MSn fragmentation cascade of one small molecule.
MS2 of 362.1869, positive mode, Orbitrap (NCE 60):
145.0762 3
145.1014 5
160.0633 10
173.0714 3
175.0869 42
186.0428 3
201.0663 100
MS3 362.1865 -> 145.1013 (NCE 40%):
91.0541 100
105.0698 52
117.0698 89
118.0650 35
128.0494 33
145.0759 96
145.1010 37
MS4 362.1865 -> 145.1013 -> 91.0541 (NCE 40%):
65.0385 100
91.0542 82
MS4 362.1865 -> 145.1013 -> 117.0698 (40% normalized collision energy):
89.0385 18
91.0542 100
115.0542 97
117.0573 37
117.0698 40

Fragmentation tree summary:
C22H24N3O2+ -(C11H11N3O2)-> C11H13+ -(C4H6)-> C7H7+
C22H24N3O2+ -(C11H11N3O2)-> C11H13+ -(C2H4)-> C9H9+
What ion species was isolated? [M+H]+. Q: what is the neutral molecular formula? C22H23N3O2. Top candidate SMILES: Cn1c(=O)ccc2ccc(NC(=O)NC3(C)CCCc4ccccc43)cc21.
